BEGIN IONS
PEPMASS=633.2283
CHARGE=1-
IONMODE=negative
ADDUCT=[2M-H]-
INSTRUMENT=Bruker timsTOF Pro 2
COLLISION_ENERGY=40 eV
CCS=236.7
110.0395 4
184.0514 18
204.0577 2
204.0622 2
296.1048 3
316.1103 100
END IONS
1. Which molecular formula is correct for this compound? C16H16FN3O3
2. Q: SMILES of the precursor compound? C1CCCC1n1ccc(C(=O)Nc2cc(C(=O)O)ccc2F)n1
